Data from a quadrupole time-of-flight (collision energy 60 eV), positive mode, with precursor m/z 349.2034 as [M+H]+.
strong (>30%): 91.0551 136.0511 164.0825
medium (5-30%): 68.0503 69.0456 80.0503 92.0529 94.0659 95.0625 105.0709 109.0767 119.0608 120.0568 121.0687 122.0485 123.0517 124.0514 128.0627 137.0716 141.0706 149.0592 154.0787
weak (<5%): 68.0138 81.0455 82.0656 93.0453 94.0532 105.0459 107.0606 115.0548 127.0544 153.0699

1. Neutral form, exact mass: 348.1950
2. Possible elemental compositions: C18H25FN4O2 (-0.1 ppm), C15H29ClF4N2 (+1.7 ppm), C11H25FN10S (-2.1 ppm), C21H24N4O (+3.2 ppm), C18H30F2O2S (+7.7 ppm); 33 CHNOPSFCl formulas within 10 ppm
3. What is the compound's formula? C21H24N4O
4. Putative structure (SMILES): Cn1cc(NC(=O)N2C3C=C(c4ccccc4)CC2CC3)c(C2CC2)n1
5. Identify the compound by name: N-(3-cyclopropyl-1-methyl-1H-pyrazol-4-yl)-3-phenyl-8-azabicyclo[3.2.1]oct-2-ene-8-carboxamide
